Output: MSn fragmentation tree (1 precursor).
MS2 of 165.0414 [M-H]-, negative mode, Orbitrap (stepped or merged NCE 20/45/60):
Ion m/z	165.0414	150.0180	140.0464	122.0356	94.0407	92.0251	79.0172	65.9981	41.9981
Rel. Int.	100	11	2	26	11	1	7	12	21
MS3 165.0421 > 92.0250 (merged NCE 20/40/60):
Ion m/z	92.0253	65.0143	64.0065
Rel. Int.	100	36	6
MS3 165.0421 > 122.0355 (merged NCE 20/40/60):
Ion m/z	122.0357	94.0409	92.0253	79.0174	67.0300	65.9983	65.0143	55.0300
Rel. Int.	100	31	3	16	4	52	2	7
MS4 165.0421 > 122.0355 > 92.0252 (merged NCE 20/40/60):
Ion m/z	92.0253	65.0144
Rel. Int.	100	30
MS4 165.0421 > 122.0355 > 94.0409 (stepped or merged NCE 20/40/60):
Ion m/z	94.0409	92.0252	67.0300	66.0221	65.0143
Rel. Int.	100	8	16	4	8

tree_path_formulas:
C6H5N4O2- -(CHNO)-> C5H4N3O- -(CH2O)-> C4H2N3-
C6H5N4O2- -(CHNO)-> C5H4N3O- -(CO)-> C4H4N3-
formula	C6H6N4O2
class	Imidazopyrimidines / Purines and purine derivatives
np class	Alkaloids > Pseudoalkaloids
name	3-Methylxanthine
smiles	Cn1c(=O)[nH]c(=O)c2[nH]cnc21
reported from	Symplegma rubra
